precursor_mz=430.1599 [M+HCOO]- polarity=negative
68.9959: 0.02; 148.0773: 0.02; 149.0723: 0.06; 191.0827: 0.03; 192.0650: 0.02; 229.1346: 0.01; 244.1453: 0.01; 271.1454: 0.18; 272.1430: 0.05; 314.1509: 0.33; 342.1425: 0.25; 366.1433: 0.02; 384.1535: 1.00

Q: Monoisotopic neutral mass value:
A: 385.1613
Q: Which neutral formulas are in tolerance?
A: C18H22F3N3O3 (+1.0 ppm), C13H23ClF3N7O (+3.2 ppm), C13H25F2N5O4S (+5.6 ppm), C26H21F2N (-6.5 ppm), C13H29Cl2N7S (+9.0 ppm); 86 CHNOPSFCl formulas within 10 ppm
Q: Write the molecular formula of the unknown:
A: C18H22F3N3O3
Q: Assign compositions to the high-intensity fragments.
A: 384.1535 C18H21F3N3O3-; 314.1509 C17H20N3O3-; 271.1454 C16H19N2O2-; 191.0827 C10H11N2O2-; 149.0723 C8H9N2O-
Q: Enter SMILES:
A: CC(=O)Nc1cc(C(=O)NCC2CCN(C(=O)C(F)(F)F)CC2)ccc1C
Q: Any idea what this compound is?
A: 3-acetamido-4-methyl-N-{[1-(2,2,2-trifluoroacetyl)piperidin-4-yl]methyl}benzamide
Q: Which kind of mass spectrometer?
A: Bruker timsTOF Pro 2
Q: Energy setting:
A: 40 eV
Q: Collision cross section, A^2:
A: 201.9
